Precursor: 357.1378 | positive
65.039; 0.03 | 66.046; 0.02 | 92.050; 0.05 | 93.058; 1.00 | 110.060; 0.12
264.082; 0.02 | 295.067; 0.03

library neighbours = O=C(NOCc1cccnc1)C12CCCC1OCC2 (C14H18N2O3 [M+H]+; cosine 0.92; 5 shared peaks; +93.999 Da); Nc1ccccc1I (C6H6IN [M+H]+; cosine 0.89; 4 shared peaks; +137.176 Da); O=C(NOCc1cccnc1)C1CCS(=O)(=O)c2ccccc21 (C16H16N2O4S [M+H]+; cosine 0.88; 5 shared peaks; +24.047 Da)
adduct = [M+H]+
formula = C18H20N4O2S
smiles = CCCc1cnc2c(c1SCc1ccccn1)c(=O)n(C)c(=O)n2C
instrument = Orbitrap ID-X
collision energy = 60% (normalized)
